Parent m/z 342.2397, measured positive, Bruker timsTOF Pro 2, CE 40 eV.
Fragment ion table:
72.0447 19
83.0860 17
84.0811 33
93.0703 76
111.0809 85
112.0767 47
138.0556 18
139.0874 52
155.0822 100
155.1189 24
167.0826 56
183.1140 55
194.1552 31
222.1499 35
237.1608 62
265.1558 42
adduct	[M+H]+
fragments	237.1608 C13H21N2O2+, 183.1140 C9H15N2O2+, 167.0826 C8H11N2O2+, 155.0822 C7H11N2O2+, 139.0874 C7H11N2O+, 112.0767 C6H10NO+, 111.0809 C7H11O+, 93.0703 C7H9+
formula	C17H31N3O4
groups	ester; amide; methoxy; urea; piperidine
smiles	COC(=O)C(CNC(=O)C1CCCN(C(=O)N(C)C)C1)CC(C)C
name	methyl 2-({[1-(dimethylcarbamoyl)piperidin-3-yl]formamido}methyl)-4-methylpentanoate
